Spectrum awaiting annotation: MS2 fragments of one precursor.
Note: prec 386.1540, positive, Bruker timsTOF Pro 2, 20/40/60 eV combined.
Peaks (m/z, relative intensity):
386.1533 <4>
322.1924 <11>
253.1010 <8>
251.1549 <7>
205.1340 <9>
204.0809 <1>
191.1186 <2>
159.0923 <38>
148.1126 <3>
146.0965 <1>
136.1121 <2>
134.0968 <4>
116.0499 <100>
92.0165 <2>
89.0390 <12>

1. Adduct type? [M+H]+
2. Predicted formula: C20H23N3O3S
3. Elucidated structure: Cc1cc(C)c(NC(=O)CN(C)S(=O)(=O)Cc2ccc(C#N)cc2)c(C)c1
